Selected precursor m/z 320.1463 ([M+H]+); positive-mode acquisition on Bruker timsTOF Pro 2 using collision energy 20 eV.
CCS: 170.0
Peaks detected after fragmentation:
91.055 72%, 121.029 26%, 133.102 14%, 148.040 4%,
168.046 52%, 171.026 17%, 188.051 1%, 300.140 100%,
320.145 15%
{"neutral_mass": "319.1384", "precursor_ion": "C18H20F2NO2+", "fragments": "300.140 C18H19FNO2+, 171.026 C8H5F2O2+, 168.046 C8H7FNO2+, 148.040 C8H6NO2+, 121.029 C7H5O2+, 91.055 C7H7+", "neutral_losses": "FH (hydrogen fluoride) to 300.140", "diagnostic_ions": "91.055 = benzyl/tropylium", "formula": "C18H19F2NO2", "rdbe": "9", "groups": "amide, benzene ring", "smiles": "C(F)(F)Oc1ccccc1C(=O)NCC(CC)c1ccccc1"}
